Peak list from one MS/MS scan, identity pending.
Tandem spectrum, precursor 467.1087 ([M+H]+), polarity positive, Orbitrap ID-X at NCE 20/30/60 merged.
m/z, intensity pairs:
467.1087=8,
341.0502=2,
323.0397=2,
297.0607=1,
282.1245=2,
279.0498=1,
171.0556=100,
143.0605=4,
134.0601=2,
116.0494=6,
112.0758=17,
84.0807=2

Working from [M+H]+: M = 467.1087 - 1.0073 = 466.1014 Da.
The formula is C23H23BrN4O2 (+2.1 ppm, RDBE 14).
Interpreting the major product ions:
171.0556 C10H7N2O+, loss of C13H17BrN2O
143.0605 C9H7N2+, loss of C14H17BrN2O2
116.0494 C8H6N+, loss of C15H18BrN3O2
112.0758 C6H10NO+, loss of C17H14BrN3O
Verdict: N-(4-BROMO-2-METHYLPHENYL)-1-[1-(PYRIDIN-3-YL)-1H-PYRROLE-2-CARBONYL]PIPERIDINE-4-CARBOXAMIDE, formula C23H23BrN4O2, SMILES Cc1cc(Br)ccc1NC(=O)C1CCN(C(=O)c2cccn2-c2cccnc2)CC1.
Superclass/class: Piperidines / N-acylpiperidines
